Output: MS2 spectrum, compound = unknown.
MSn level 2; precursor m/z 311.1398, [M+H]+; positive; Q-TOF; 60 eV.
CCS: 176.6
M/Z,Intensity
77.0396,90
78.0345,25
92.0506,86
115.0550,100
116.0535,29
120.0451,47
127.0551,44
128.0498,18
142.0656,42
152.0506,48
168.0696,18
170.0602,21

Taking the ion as [M+H]+, the neutral mass is 311.1398 - 1.0073 = 310.1325 Da.
Mass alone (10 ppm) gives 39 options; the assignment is C18H18N2O3, error +2.5 ppm, RDBE 11.
Top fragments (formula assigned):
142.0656 C10H8N+, loss of C8H11NO3
127.0551 C10H7+, loss of C8H12N2O3
120.0451 C7H6NO+, loss of C11H13NO2
115.0550 C9H7+, loss of C9H12N2O3
92.0506 C6H6N+, loss of C12H13NO3
78.0345 C5H4N+, loss of C13H15NO3
77.0396 C6H5+, loss of C12H14N2O3; phenyl
Fragment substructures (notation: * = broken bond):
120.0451 *C(=O)N(*)c1ccccc1
92.0506 *N(*)c1ccccc1
78.0345 *c1ccnc(*)c1
77.0396 *c1ccccc1
Best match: O=C(O)c1cc(C(=O)N(CC2CCC2)c2ccccc2)ccn1 [C18H18N2O3]
